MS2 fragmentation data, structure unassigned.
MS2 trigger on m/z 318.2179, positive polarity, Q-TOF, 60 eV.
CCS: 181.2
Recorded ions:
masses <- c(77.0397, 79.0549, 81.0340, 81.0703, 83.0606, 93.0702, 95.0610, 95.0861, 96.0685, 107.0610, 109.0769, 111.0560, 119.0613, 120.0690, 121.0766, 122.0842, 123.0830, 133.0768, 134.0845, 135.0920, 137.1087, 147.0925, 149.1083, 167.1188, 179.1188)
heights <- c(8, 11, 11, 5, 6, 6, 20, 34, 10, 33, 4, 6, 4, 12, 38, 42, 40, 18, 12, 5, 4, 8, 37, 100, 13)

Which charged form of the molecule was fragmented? [M+H]+. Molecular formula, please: C18H27N3O2. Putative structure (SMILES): Cn1ccnc1C1OCCCC1CNC(=O)C=C1CCCCC1.
